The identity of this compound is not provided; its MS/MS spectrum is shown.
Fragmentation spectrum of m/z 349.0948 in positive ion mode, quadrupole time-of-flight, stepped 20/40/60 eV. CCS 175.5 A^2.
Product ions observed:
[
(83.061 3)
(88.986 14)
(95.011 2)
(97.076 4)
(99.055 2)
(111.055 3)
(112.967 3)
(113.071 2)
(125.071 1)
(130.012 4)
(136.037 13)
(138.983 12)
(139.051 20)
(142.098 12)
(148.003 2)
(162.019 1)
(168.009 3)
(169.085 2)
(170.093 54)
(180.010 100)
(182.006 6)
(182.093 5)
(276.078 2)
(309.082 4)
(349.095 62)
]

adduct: [M+H]+
formula: C13H15F3N4O2S
smiles: Cc1nc(C(F)(F)F)c(CN2CCN3C(=O)C(=O)NCC3C2)s1
name: 8-{[2-methyl-4-(trifluoromethyl)-1,3-thiazol-5-yl]methyl}-octahydro-1H-[1,4]diazino[1,2-a]pyrazine-3,4-dione
